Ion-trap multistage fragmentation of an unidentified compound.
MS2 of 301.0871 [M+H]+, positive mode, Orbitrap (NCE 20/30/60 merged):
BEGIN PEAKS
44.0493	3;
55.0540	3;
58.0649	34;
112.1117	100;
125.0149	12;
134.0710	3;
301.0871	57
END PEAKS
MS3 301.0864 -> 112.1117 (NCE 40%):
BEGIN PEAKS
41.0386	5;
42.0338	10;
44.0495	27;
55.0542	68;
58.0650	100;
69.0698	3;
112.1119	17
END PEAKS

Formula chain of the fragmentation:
C14H19Cl2N2O+ -(C7H5Cl2NO)-> C7H14N+
{"formula": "C14H18Cl2N2O", "smiles": "O=C(CN1CCCCCC1)Nc1cc(Cl)ccc1Cl"}
